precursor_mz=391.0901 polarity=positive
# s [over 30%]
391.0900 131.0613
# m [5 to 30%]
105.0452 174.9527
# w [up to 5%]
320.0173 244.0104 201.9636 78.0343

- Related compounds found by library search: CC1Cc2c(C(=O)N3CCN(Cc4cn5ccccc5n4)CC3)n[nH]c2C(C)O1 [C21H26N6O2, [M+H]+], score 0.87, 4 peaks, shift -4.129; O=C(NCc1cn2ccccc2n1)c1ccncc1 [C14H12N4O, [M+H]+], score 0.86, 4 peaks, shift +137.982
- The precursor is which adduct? [M+H]+
- Which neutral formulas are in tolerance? C17H18N4O3S2 (+2.0 ppm), C17H13ClF2N6O (+5.3 ppm), C11H18ClF3N6O2S (-6.2 ppm), C22H10N6O2 (-9.5 ppm); 199 CHNOPSFCl formulas within 10 ppm
- Predicted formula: C17H18N4O3S2
- Give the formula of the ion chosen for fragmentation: C17H19N4O3S2+
- Assign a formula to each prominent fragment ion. 320.0173 C13H10N3O3S2+, 244.0104 C9H10NO3S2+, 174.9527 C5H3O3S2+, 131.0613 C8H7N2+
- Substructure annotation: amide; sulfonamide; pyridine; pyrrolidine; thiophene; imidazole
- Proposed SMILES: c1cccn2cc(CNC(=O)c3sccc3S(=O)(=O)N3CCCC3)nc12
- Instrument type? Bruker timsTOF Pro 2
- Collision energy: stepped 20/40/60 eV
- Collision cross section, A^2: 186.4
